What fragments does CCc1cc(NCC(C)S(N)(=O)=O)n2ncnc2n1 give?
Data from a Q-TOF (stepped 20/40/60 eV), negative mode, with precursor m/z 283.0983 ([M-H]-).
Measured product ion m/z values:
61.9705;12, 63.9623;8, 79.9811;100, 83.0363;12, 162.0783;27, 202.1102;33, 203.1072;2, 283.0998;81.
Ion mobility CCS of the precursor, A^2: 164.8
